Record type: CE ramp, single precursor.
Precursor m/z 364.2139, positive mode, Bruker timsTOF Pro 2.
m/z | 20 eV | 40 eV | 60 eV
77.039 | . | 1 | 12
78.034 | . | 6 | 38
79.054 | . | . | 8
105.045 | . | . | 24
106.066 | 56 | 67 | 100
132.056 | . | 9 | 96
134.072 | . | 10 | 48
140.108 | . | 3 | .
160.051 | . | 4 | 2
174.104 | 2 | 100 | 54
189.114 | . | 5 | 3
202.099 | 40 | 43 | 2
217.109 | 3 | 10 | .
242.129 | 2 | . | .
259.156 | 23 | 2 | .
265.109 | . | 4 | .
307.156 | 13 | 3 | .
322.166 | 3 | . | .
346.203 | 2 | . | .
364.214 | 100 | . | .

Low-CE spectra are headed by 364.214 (C21H26N5O+); high-CE spectra are headed by 106.066 (C7H8N+).
1. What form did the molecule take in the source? [M+H]+
2. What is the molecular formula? C21H25N5O
3. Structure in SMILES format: Cc1cc(C(=O)N(C2CC2)C(C)c2ccccn2)c2cnn(C(C)C)c2n1
